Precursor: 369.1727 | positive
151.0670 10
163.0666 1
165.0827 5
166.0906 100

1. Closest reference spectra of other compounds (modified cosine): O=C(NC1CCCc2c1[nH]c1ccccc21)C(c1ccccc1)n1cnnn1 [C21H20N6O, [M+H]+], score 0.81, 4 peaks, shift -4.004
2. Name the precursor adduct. [M+H]+
3. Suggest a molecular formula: C20H21FN4O2
4. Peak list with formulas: 166.0906 C9H11FN2+; 165.0827 C9H10FN2+; 151.0670 C8H8FN2+
5. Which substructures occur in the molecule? amide; aniline nitrogen; benzene ring; pyridine; aryl fluoride
6. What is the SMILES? CC(C)c1noc2nc(C)cc(C(=O)N3CCN(C)c4cc(F)ccc43)c12
7. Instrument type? Bruker timsTOF Pro 2
8. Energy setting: 40 eV
9. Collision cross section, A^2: 184.1
